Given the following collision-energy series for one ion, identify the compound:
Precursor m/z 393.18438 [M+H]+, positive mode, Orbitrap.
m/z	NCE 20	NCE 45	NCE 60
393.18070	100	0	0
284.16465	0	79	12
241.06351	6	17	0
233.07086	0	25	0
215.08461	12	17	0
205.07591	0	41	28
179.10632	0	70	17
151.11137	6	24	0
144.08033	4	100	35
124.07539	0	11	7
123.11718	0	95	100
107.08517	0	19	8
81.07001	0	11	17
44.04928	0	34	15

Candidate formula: C20H28N2O4S
Proposed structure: Cc1ccc(S(=O)(=O)N(C)C)cc1NC(=O)C12CCC(C)(C(=O)C1)C2(C)C
